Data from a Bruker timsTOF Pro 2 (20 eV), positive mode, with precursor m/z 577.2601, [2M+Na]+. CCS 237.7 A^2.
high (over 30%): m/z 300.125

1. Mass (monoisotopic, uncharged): 277.1348
2. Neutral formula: C12H23NO4S
